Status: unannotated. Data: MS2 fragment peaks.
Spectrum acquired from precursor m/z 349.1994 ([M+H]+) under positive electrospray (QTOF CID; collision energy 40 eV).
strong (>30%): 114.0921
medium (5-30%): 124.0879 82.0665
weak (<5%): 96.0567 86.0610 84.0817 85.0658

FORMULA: C16H24N6O3
SMILES: c1oc(CN2CCC(OC)C2)nc1C(=O)NCc1nn(CC)nc1C
